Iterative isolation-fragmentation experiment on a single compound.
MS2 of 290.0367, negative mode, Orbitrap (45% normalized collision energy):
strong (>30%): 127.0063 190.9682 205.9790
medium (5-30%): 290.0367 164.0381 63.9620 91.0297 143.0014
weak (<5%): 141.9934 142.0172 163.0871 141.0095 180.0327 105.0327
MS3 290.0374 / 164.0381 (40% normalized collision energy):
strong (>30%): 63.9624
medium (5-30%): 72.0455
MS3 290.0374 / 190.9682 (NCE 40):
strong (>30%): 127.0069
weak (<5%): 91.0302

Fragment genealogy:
C10H13ClN3O3S-, minus C5H3ClN2 gives C5H10NO3S-
C10H13ClN3O3S-, minus C5H9NO gives C5H4ClN2O2S-
{"adduct": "[M-H]-", "formula": "C10H14ClN3O3S", "smiles": "CC1(NS(=O)(=O)c2cc(Cl)cnc2N)CCOC1"}
